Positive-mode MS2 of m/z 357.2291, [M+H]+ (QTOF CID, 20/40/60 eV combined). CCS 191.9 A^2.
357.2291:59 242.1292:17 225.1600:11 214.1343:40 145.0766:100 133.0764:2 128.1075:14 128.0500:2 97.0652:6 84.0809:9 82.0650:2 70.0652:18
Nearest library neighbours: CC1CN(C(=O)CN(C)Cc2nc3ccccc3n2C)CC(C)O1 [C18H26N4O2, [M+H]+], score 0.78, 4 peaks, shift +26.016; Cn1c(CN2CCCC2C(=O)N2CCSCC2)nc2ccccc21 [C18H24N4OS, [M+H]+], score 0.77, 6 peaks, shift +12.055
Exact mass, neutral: 356.2212
Possible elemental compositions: C11H30FN8O2P (+1.4 ppm), C17H29FN4O3 (-1.5 ppm), C20H28N4O2 (+1.7 ppm), C12H32N6O4S (+3.5 ppm); 36 CHNOPSFCl formulas within 10 ppm
Elemental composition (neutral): C20H28N4O2
Canonical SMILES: Cn1c(CN2CCCC2C(=O)NCC2CCOCC2)nc2ccccc21
